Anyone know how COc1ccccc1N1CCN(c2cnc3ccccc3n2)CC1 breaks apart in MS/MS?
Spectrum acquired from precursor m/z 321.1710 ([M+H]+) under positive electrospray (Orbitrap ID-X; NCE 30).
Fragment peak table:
MINOR: 118.065. MODERATE: 150.091 198.103 321.171. MAJOR: 172.087.
